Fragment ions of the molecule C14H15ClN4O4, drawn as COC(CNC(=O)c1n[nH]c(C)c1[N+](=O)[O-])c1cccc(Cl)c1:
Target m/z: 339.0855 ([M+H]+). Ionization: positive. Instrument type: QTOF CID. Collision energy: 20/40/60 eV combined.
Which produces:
big peaks (30-100%)	154.0256 [C5H4N3O3+] 154.0423 [C8H9ClN+] 307.0596 [C13H12ClN4O3+]
mid-size peaks (5-30%)	117.0574 [C8H7N+] 118.0652 [C8H8N+] 119.0733 [C8H9N+]
small peaks (0-5%)	91.0541 [C7H7+] 110.0354 [C4H4N3O+] 152.0267 [C8H7ClN+] 289.0479 [C13H10ClN4O2+]
